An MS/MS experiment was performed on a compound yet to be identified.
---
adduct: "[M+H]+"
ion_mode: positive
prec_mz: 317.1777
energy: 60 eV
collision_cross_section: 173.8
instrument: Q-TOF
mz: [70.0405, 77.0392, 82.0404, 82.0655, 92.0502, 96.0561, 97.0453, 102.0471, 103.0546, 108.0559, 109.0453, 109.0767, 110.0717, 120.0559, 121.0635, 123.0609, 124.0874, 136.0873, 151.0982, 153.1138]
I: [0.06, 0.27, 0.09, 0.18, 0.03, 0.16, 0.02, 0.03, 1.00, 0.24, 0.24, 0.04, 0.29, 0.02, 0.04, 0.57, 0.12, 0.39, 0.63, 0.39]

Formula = C17H21FN4O
Smiles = n1nc[nH]c1C1CCN(C(=O)CC(C)c2ccccc2F)CC1
